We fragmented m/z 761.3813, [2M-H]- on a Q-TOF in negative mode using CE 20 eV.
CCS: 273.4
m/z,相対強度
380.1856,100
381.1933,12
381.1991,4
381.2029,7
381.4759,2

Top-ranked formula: C23H27NO4. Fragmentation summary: 380.1856 C23H26NO4-.
